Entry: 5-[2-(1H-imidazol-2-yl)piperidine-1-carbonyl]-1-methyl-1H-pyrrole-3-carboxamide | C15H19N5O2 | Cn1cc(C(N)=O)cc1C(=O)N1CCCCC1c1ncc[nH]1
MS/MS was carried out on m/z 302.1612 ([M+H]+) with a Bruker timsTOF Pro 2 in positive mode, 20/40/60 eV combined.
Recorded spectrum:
<peaks>
ion 80.050: 53 <C5H6N+>
ion 84.081: 141 <C5H10N+>
ion 95.061: 46 <C5H7N2+>
ion 106.029: 64 <C6H4NO+>
ion 107.061: 51 <C6H7N2+>
ion 108.045: 163 <C6H6NO+>
ion 120.009: 182 <C6H2NO2+>
ion 121.076: 50 <C7H9N2+>
ion 123.055: 72 <C6H7N2O+>
ion 133.040: 74 <C7H5N2O+>
ion 135.092: 53 <C8H11N2+>
ion 149.108: 98 <C9H13N2+>
ion 151.051: 960 <C7H7N2O2+>
ion 152.035: 78
ion 178.098: 232 <C9H12N3O+>
ion 187.074: 44
ion 219.089: 48
ion 285.135: 999 <C15H17N4O2+>
ion 302.161: 257 <C15H20N5O2+>
</peaks>
Ion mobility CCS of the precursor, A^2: 174.3
